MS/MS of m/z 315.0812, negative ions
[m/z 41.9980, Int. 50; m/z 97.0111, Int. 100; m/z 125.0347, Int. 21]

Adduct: [M-H]-
Formula: C16H16N2O3S
Diagnostic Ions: 41.9980 = cyanate
Smiles: Cc1csc(C(=O)NCc2ccc(-c3c(C)noc3C)o2)c1
Instrument: Orbitrap ID-X
Collision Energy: NCE 30
